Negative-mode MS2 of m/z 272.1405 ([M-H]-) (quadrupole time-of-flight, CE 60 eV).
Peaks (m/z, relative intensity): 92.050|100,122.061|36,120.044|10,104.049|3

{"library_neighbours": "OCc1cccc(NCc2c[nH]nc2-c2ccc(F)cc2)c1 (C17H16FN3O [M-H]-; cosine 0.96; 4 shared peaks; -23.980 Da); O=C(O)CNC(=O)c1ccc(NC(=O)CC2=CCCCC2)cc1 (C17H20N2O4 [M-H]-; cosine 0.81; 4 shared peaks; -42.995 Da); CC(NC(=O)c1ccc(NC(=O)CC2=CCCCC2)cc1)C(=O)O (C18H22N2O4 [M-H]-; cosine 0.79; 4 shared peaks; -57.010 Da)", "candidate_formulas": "C15H19N3O2 (+0.2 ppm), C7H21ClFN7O (-0.9 ppm), C12H23ClF3N (+2.4 ppm), C10H22F3N3S (-3.2 ppm), C8H16FN9O (+5.8 ppm); 13 CHNOPSFCl formulas within 10 ppm", "formula": "C15H19N3O2", "smiles": "C(O)c1cccc(NCc2ccc(C(=O)N(C)C)[nH]2)c1"}
